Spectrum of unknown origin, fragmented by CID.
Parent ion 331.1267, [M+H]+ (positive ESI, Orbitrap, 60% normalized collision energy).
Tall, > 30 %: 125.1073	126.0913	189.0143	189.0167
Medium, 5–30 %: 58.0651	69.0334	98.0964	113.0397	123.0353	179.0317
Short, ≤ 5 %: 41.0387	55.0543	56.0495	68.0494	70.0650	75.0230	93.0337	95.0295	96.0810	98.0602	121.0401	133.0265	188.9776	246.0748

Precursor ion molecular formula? C15H18F3N2O3+
Product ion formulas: 189.0167 C8H4F3O2+, 126.0913 C7H12NO+, 125.1073 C7H13N2+, 98.0964 C6H12N+, 69.0334 C4H5O+
Peak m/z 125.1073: C7H13N2+
Assign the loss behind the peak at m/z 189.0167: C7H14N2O
Which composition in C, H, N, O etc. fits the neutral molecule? C15H17F3N2O3
What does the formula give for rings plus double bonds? 7
What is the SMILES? CC(CN1CCCC1=O)NC(=O)c1ccc(OC(F)(F)F)cc1
